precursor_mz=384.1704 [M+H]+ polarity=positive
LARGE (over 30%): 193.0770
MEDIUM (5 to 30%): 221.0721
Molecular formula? C21H22FN3O3. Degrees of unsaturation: 12. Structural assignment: c1ccc2c(c1)COC(CNC(=O)CN1CCN(c3ccc(F)cc3)C1=O)C2. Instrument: Orbitrap ID-X. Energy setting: NCE 30.
